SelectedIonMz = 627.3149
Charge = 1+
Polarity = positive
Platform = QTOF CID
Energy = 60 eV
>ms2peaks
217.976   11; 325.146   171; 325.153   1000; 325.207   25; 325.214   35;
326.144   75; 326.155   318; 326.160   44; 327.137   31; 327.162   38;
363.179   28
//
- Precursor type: [2M+Na]+
- What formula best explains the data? C17H22N2O3
- Annotated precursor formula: C34H44N4NaO6+
